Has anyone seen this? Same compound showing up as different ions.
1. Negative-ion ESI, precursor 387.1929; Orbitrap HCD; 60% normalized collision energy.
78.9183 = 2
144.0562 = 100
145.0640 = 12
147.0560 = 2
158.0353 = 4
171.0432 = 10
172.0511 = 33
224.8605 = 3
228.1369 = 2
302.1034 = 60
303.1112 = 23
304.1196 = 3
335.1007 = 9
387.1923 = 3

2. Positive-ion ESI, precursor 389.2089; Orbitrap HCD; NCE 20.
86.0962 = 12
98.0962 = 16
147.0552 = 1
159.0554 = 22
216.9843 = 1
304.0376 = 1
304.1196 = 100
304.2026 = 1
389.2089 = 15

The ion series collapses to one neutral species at 388.2002 from 387.1929 as [M-H]-, 388.2016 from 389.2089 as [M+H]+.
FORMULA	C22H24N6O
FRAGMENTS	from the [M+H]+ precursor, 304.1196 C17H14N5O+; 159.0554 C9H7N2O+; 98.0962 C6H12N+; 86.0962 C5H12N+
CLASS	Organoheterocyclic compounds > Benzimidazoles
SMILES	CC1CCCN1Cc1nc2ccc(NC(=O)c3ccc4c(cnn4C)c3)cc2[nH]1
